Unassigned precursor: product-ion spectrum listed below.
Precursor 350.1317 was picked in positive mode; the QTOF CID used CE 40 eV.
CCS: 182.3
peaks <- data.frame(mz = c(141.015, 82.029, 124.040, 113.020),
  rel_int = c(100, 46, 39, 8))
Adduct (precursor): [M+H]+
Proposed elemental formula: C17H17F2N3O3
Proposed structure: Cc1noc(C)c1C(=O)N1CCN(C(=O)c2ccc(F)cc2F)CC1
